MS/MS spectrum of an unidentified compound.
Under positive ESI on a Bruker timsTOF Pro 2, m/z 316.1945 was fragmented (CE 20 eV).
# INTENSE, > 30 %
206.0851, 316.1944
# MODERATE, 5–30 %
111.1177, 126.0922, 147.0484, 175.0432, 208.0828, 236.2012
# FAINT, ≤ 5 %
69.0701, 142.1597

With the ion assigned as [M+H]+, the free molecule has mass 316.1945 - 1.0073 = 315.1872.
Entry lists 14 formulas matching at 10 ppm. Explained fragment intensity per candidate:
C14H23F2N5O +0.5 ppm, 41%
C16H29NO3S +1.3 ppm, 96%
C17H22FN5 +4.1 ppm, 79%
C16H26FNO4 +8.4 ppm, 80%
C14H28F3NOS +9.1 ppm, 63%
Most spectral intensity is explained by C16H29NO3S; it sits at +1.3 ppm with RDBE 3.
What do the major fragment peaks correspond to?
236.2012 C15H26NO+, loss of CH4O2S
206.0851 C8H16NO3S+, loss of C8H14
175.0432 C7H11O3S+, loss of C9H19N
147.0484 C6H11O2S+, loss of C10H19NO
126.0922 C7H12NO+, loss of C9H18O2S
111.1177 C8H15+, loss of C8H15NO3S
69.0701 C5H9+, loss of C11H21NO3S
Give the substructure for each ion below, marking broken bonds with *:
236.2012 *CC1(CC(=O)N(C)C2CCCCCCC2)CC1
206.0851 *N(C)C(=O)CC1(CS(C)(=O)=O)CC1
175.0432 *C(=O)CC1(CS(C)(=O)=O)CC1
147.0484 *CC1(CS(C)(=O)=O)CC1
What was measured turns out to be CN(C(=O)CC1(CS(C)(=O)=O)CC1)C1CCCCCCC1, i.e. C16H29NO3S.
